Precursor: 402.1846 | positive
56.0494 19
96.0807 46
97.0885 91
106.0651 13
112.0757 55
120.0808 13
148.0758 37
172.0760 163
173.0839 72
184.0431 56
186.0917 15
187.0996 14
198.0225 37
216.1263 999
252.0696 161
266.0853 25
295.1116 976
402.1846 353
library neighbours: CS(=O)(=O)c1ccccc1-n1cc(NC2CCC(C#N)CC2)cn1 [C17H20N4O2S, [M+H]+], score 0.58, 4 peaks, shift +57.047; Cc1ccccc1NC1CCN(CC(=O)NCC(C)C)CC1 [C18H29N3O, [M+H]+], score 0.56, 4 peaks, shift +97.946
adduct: [M+H]+
formula: C21H27N3O3S
fragments: 295.1116 C14H19N2O3S+, 252.0696 C12H14NO3S+, 216.1263 C13H16N2O+, 184.0431 C8H10NO2S+, 173.0839 C11H11NO+, 172.0760 C11H10NO+, 112.0757 C6H10NO+, 97.0885 C6H11N+
class: Carbonyl compounds
smiles: Cc1cccc(CCN2CCC(C(=O)c3ccc(NS(C)(=O)=O)cc3)CC2)n1
instrument: Orbitrap ID-X
collision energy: NCE 20/30/45/60 merged
